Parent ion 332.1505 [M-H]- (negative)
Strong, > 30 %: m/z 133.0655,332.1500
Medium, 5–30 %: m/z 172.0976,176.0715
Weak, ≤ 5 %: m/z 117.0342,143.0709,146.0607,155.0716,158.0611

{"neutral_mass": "333.1576", "formula": "C18H23NO5", "fragments": "176.0715 C10H10NO2-; 172.0976 C8H14NO3-; 133.0655 C9H9O-", "rdbe": "8", "smiles": "O=C(NCC(C(=O)O)C1CCOCC1)C1COc2ccccc2C1", "instrument": "Bruker timsTOF Pro 2", "collision_energy": "stepped 20/40/60 eV", "ccs": "185.5"}
